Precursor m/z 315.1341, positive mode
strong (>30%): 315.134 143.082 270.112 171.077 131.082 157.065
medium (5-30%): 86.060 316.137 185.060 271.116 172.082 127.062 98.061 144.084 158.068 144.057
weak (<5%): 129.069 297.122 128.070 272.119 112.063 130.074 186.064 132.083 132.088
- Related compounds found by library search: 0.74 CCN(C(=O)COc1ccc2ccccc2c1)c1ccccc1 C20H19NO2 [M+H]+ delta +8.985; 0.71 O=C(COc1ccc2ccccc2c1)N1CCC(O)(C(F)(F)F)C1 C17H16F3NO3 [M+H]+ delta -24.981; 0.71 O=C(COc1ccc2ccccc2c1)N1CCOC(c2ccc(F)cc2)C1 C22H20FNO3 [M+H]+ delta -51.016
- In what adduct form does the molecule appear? [M+H]+
- Anyone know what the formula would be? C17H18N2O4
- Determine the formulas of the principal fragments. 270.112 C16H16NO3+, 171.077 C7H11N2O3+, 157.065 C11H9O+, 143.082 C6H11N2O2+, 131.082 C5H11N2O2+
- Please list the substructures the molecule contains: amide; benzene ring; morpholine
- Canonical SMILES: c1ccc2cc(OCC(=O)N3CCOC(C(N)=O)C3)ccc2c1
- Molecule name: 4-[2-(naphthalen-2-yloxy)acetyl]morpholine-2-carboxamide
- MS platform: Bruker timsTOF Pro 2
- CE: 20 eV
- Collision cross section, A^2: 175.8
